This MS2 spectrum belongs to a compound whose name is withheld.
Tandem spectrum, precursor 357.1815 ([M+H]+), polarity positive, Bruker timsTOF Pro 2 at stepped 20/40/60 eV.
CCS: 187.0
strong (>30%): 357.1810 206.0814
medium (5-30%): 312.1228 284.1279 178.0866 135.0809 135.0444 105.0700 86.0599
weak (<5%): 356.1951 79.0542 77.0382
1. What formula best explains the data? C20H24N2O4
2. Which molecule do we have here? 2-[(dimethylcarbamoyl)methoxy]-N-[2-(2-methoxyphenyl)ethyl]benzamide
3. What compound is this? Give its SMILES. c1(C(=O)NCCc2ccccc2OC)ccccc1OCC(=O)N(C)C
